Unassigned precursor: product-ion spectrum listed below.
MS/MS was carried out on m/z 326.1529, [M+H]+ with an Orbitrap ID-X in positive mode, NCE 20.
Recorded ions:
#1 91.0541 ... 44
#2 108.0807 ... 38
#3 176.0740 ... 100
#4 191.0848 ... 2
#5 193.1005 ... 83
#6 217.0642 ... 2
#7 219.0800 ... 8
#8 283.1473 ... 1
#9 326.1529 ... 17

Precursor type [M+H]+; M(neutral) = 326.1529 - 1.0073 = 325.1456 Da.
Taking C15H23N3O3S from the 17 candidates at 5 ppm (-1.2 ppm error, RDBE 6).
So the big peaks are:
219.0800 C8H15N2O3S+, loss of C7H9N
193.1005 C7H17N2O2S+, loss of C8H7NO
176.0740 C7H14NO2S+, loss of C8H10N2O
108.0807 C7H10N+, loss of C8H14N2O3S
91.0541 C7H7+, loss of C8H17N3O3S; benzyl/tropylium
Fragment-to-structure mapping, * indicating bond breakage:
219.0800 *C(=O)NCC1CCN(S(C)(=O)=O)CC1
193.1005 *NCC1CCN(S(C)(=O)=O)CC1
176.0740 *CC1CCN(S(C)(=O)=O)CC1
108.0807 *NCc1ccccc1
Identified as CS(=O)(=O)N1CCC(CNC(=O)NCc2ccccc2)CC1 (molecular formula C15H23N3O3S).
